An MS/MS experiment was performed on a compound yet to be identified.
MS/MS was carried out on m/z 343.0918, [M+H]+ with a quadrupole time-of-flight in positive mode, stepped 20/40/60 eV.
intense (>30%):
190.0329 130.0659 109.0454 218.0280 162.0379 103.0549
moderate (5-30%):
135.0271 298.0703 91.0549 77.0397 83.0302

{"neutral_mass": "342.0838", "precursor_ion": "C18H16FN2O2S+", "fragments": "218.0280 C11H8NO2S+, 109.0454 C7H6F+", "diagnostic_ions": "109.0454 = fluorobenzyl", "formula": "C18H15FN2O2S", "rdbe": "12", "groups": "amide, benzene ring, thiazole, aryl fluoride", "smiles": "O=C(Cn1cc(-c2ccccc2)sc1=O)NCc1ccccc1F"}
